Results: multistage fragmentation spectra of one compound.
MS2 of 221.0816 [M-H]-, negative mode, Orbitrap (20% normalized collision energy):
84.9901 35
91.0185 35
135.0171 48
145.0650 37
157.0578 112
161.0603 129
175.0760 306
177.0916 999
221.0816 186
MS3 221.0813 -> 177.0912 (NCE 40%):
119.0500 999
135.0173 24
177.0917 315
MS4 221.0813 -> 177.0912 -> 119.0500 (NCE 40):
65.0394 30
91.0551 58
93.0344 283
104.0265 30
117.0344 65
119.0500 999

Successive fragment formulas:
C12H13O4- -(CO2)-> C11H13O2- -(C3H6O)-> C8H7O-
FORMULA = C12H14O4
SMILES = O=C(O)C1(c2ccc(O)cc2)CCOCC1
